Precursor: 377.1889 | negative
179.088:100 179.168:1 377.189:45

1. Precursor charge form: [M-H]-
2. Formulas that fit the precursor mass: C20H27FN2O4 (+1.8 ppm), C10H28F2N8O3S (-3.0 ppm), C18H32F2N2S2 (-3.5 ppm), C25H27FO2 (-8.8 ppm), C17H29ClF2N4O (-9.6 ppm); 60 CHNOPSFCl formulas within 10 ppm
3. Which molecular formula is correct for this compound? C20H27FN2O4
4. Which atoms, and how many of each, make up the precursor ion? C20H26FN2O4-
5. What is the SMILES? CCOC(=O)N1CCC(NC(=O)C2(c3cccc(F)c3)CCOCC2)CC1
6. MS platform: Bruker timsTOF Pro 2
7. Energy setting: 20 eV
8. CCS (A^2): 193.6
